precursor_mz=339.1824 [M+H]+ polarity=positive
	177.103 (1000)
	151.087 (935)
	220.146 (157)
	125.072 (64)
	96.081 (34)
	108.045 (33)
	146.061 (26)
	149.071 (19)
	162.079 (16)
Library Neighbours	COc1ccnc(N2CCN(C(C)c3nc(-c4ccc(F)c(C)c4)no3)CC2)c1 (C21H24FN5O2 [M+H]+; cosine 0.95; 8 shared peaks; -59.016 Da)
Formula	C19H22N4O2
Smiles	C1CN(C(C)c2nc3ccccc3o2)CCN1c1cc(OC)ccn1
Instrument	Bruker timsTOF Pro 2
Collision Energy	40 eV
Ccs	180.8
